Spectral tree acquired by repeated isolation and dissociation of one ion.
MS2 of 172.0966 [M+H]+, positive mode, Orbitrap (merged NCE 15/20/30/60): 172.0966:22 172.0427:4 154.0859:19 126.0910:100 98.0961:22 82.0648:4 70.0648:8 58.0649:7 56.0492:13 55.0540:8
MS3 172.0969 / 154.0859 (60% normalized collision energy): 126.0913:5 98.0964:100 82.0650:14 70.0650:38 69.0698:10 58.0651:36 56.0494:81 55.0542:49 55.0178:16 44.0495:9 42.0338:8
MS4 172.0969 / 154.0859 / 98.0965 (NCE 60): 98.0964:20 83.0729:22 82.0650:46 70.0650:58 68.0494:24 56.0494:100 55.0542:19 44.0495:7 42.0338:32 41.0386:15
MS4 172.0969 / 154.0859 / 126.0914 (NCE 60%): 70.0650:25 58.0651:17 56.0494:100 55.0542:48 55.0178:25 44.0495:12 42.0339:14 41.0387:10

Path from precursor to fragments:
C8H14NO3+, minus H2O gives C8H12NO2+, minus C2O2 gives C6H12N+
C8H14NO3+, minus H2O gives C8H12NO2+, minus CO gives C7H12NO+
{"formula": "C8H13NO3", "smiles": "CC(C(=O)O)N1CCCCC1=O"}
